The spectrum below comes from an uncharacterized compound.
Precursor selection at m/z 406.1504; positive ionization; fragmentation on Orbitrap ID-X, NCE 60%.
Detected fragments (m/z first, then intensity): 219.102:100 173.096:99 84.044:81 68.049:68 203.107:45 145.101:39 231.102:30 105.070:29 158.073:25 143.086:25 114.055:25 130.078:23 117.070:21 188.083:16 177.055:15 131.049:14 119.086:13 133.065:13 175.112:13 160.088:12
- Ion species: [M+H]+
- Neutral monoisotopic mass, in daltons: 405.1424
- Precursor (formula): C20H24NO8+
- Identify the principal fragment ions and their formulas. 219.102 C13H15O3+; 203.107 C13H15O2+; 173.096 C12H13O+; 84.044 C4H6NO+; 68.049 C4H6N+
- Propose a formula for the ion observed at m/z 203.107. C13H15O2+
- Name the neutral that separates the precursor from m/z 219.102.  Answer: C7H9NO5
- Formula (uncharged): C20H23NO8
- Number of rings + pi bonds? 10
- What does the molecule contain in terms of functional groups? carboxylic acid, amide, benzene ring
- Name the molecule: EiM07-16914
- In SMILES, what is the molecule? CCCc1cc(=O)oc2c(C)c(OCC(=O)NC(CCC(=O)O)C(=O)O)ccc12
